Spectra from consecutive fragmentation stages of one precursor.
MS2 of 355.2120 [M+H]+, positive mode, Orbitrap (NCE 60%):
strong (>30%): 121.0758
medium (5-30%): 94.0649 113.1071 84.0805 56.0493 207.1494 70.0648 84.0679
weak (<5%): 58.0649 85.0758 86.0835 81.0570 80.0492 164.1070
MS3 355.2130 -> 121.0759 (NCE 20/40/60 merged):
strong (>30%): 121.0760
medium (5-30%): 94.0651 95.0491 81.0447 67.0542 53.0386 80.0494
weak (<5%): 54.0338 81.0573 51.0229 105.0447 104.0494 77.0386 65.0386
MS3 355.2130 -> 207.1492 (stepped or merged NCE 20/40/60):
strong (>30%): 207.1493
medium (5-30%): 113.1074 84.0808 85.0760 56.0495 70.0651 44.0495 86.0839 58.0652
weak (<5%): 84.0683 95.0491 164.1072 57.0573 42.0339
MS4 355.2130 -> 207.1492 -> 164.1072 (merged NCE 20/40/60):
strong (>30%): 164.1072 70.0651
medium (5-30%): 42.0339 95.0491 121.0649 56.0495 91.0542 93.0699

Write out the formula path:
C20H27N4O2+ -(C13H18N2O2)-> C7H9N2+
C20H27N4O2+ -(C8H8N2O)-> C12H19N2O+ -(C2H5N)-> C10H14NO+
formula: C20H26N4O2
smiles: O=C(C1CCc2[nH]ncc2C1)N1CCN(CCOc2ccccc2)CC1
